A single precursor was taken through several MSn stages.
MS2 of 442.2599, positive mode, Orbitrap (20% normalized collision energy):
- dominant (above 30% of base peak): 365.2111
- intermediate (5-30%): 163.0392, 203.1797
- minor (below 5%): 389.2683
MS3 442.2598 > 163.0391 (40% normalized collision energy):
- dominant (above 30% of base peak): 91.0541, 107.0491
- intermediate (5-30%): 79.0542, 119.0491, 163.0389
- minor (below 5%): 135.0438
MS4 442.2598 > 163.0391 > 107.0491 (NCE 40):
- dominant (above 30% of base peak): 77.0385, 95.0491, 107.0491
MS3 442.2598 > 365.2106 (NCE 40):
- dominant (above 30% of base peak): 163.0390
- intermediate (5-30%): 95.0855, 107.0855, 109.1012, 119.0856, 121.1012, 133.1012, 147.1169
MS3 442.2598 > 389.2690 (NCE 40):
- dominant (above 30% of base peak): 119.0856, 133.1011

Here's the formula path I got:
C26H36NO5+ -(C17H29NO2)-> C9H7O3+ -(C2O2)-> C7H7O+
C26H36NO5+ -(C2H7NO2)-> C24H29O3+
adduct: [M+NH4]+
formula: C26H32O5
class: Coumarins and derivatives
np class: Shikimates and Phenylpropanoids / Coumarins
name: Coumarin, 7-((decahydro-6-hydroxy-5,5,8a-trimethyl-2-methylene-1-naphthyl)methoxy)-, acetate
smiles: O=C(C)OC1CCC2(C)C(COc3ccc4ccc(=O)oc4c3)C(=C)CCC2C1(C)C
